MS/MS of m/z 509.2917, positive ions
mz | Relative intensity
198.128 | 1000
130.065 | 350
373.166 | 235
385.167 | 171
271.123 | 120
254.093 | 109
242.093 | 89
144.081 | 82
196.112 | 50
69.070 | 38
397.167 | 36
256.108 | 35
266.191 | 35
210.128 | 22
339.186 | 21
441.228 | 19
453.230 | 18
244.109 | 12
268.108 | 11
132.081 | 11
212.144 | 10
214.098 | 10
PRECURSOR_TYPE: [M+H]+
What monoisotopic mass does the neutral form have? 508.2838
Which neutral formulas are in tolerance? C32H36N4O2 (+1.2 ppm), C19H38ClF5N8 (+3.2 ppm), C17H34F6N10O (+4.5 ppm); 85 CHNOPSFCl formulas within 5 ppm
Elemental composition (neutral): C32H36N4O2
Fragment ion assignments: 373.166 C22H21N4O2+; 198.128 C14H16N+; 130.065 C9H8N+
Rings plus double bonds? 17
Predicted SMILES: C=CC(C)(C)C12CC3C(=O)N4C(CC5(C(C)(C)C=C)c6ccccc6NC45)C(=O)N3C1Nc1ccccc12
Annotated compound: Amauromine
MS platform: Orbitrap ID-X
Energy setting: NCE 30
